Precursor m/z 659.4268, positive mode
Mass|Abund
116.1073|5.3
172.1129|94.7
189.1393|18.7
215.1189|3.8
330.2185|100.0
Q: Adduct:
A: [2M+H]+
Q: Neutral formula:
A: C19H27N3O2
Q: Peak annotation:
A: 330.2185 C19H28N3O2+; 215.1189 C13H15N2O+; 189.1393 C12H17N2+; 172.1129 C12H14N+; 116.1073 C6H14NO+
Q: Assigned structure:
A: CCc1cccc2c(CCNC(=O)NC3CCC(O)CC3)c[nH]c12
Q: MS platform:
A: Bruker timsTOF Pro 2
Q: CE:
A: 20/40/60 eV combined
Q: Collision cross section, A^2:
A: 261.5
